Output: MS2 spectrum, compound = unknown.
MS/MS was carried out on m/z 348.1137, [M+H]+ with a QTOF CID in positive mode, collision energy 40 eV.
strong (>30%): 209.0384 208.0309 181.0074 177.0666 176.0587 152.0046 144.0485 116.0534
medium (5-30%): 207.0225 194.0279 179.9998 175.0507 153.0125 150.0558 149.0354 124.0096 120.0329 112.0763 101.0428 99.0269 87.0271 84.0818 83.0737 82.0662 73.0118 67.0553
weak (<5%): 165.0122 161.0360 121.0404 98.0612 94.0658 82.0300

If [M+H]+ is correct, the neutral compound is 348.1137 - 1.0073 = 347.1064 Da.
Exam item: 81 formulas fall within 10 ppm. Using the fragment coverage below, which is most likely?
C12H18FN5O4S +0.2 ppm, 100%
C13H22N3O4PS -1.3 ppm, 100%
C14H22ClN3O3S -1.8 ppm, 97%
C15H17N5O3S +3.5 ppm, 100%
C13H14FN9S -3.7 ppm, 93%
Fragment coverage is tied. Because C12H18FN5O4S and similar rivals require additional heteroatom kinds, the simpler C15H17N5O3S is chosen (+3.5 ppm; RDBE 10).
Interpretation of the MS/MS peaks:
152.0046 C4H2N5S+, loss of C11H16O3
144.0485 C6H10NOS+, loss of C9H8N4O2
116.0534 C5H10NS+, loss of C10H8N4O3
112.0763 C6H10NO+, loss of C9H8N4O2S
99.0269 C5H7S+, loss of C10H11N5O3
84.0818 C5H10N+, loss of C10H8N4O3S
83.0737 C5H9N+, loss of C10H9N4O3S
82.0662 C5H8N+, loss of C10H10N4O3S
67.0553 C5H7+, loss of C10H11N5O3S
Putative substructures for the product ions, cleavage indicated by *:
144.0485 *SC1CCCCNC1=O
112.0763 *C1CCCCNC1=O
Match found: C15H17N5O3S / O=C1NCCCCC1Sc1nnnn1-c1ccc2c(c1)OCCO2
